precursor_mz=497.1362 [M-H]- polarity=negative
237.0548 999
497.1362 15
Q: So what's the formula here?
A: C28H22N2O7
Q: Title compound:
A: EiM07-29406
Q: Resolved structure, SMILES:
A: O=C(COc1ccc2c(-c3ccccc3)cc(=O)oc2c1)NC(Cc1c[nH]c2ccc(O)cc12)C(=O)O
Q: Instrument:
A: Orbitrap ID-X
Q: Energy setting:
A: NCE 20%
